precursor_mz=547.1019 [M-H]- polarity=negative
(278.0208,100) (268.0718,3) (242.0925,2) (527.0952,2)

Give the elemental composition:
C23H16F8N4O3
Total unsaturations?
14
Predicted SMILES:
CNC(=O)c1cc(Oc2ccc(NC(=O)Nc3cc(C(F)(C(F)(F)F)C(F)(F)F)ccc3F)cc2)ccn1
So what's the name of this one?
APS6-45
MS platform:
Orbitrap ID-X
CE:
NCE 20%
